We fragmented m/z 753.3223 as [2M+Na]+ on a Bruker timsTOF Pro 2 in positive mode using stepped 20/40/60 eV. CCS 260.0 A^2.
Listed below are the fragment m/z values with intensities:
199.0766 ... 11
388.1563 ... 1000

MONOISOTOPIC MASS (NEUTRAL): 365.1663
Give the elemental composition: C17H21F2N5O2
List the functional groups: urea, benzene ring
Enter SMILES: CN(Cc1ncnn1CC(F)F)C(=O)NC1CCCOc2ccccc21
Which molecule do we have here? 3-{[1-(2,2-difluoroethyl)-1H-1,2,4-triazol-5-yl]methyl}-3-methyl-1-(2,3,4,5-tetrahydro-1-benzoxepin-5-yl)urea
